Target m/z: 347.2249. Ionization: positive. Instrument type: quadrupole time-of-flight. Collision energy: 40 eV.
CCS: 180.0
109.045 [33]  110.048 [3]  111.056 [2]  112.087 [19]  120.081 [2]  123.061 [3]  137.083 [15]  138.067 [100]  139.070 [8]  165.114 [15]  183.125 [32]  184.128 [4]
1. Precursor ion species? [M+H]+
2. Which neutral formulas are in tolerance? C19H27FN4O (+2.1 ppm), C18H32ClFN2O (-3.2 ppm), C21H30O4 (+9.3 ppm); 23 CHNOPSFCl formulas within 10 ppm
3. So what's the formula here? C19H27FN4O
4. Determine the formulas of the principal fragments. 183.125 C8H15N4O+, 138.067 C6H8N3O+, 112.087 C5H10N3+, 109.045 C7H6F+
5. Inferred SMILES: CCN(C(=O)c1c(C)nn(C)c1N)C(Cc1ccc(F)cc1)C(C)C
